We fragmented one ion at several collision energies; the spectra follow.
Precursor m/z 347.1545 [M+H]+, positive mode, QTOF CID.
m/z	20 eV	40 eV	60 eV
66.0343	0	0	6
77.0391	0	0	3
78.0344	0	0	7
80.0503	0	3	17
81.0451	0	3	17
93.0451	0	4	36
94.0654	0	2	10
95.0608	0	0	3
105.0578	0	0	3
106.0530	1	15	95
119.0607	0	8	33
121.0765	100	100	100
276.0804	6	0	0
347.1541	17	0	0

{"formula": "C17H22N4O2S", "smiles": "O=S(=O)(c1cccc(NCc2nccn2C2CC2)c1)N1CCCC1"}
